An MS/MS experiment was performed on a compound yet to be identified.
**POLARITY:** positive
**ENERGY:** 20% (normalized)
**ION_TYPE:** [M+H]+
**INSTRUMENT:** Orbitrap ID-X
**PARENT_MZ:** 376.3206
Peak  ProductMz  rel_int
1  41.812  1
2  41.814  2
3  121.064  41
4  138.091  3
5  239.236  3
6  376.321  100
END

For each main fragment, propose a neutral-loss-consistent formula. 239.236 C16H31O+, 121.064 C8H9O+
Proposed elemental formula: C24H41NO2
Which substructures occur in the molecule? amide; methoxy; benzene ring; long alkyl chain
SMILES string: C(CCCCCCCCC)CCCCCC(=O)NCc1cccc(OC)c1
Best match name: N-(3-Methoxybenzyl)palmitamide
Note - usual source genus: Lepidium
